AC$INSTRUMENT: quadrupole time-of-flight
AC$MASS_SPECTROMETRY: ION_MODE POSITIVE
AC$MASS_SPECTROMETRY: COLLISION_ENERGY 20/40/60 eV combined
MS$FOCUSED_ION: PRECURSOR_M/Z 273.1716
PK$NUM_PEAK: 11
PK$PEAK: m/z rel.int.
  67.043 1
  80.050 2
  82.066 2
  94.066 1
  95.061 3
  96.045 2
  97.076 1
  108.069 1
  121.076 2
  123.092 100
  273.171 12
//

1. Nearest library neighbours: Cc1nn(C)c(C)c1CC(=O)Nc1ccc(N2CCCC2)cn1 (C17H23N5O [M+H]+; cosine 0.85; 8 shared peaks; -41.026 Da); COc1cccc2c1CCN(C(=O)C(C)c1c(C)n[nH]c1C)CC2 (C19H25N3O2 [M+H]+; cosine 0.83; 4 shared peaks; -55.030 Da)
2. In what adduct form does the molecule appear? [M+H]+
3. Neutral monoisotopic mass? 272.1637
4. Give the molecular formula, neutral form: C15H20N4O
5. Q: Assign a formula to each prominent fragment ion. 123.092 C7H11N2+
6. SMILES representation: c1(C)cc(C)nn1C(C)C(=O)N(CC)c1ccncc1
